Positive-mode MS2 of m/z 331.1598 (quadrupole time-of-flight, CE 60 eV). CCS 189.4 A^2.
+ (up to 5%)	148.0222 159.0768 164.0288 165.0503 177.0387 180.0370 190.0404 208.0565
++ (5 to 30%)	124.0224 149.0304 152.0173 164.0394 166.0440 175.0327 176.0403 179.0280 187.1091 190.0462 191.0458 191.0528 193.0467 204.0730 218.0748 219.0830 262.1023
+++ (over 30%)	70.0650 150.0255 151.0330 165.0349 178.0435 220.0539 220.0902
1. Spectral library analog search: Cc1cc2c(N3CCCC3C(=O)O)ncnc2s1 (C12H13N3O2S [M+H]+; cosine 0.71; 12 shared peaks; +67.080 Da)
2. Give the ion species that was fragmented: [M+H]+
3. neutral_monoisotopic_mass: 330.1514
4. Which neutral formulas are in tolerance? C12H26O10 (-0.2 ppm), C14H20F6N2 (-1.6 ppm), C17H22N4OS (+3.3 ppm); 45 CHNOPSFCl formulas within 10 ppm
5. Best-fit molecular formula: C17H22N4OS
6. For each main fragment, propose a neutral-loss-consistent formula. 220.0902 C11H14N3S+, 220.0539 C10H10N3OS+, 218.0748 C11H12N3S+, 179.0280 C8H7N2OS+, 178.0435 C8H8N3S+, 151.0330 C7H7N2S+, 150.0255 C7H6N2S+, 70.0650 C4H8N+
7. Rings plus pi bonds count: 9
8. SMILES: O=C(CC1CCCN1)Nc1ccc2nc(N3CCCC3)sc2c1
9. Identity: N-[2-(pyrrolidin-1-yl)-1,3-benzothiazol-6-yl]-2-(pyrrolidin-2-yl)acetamide
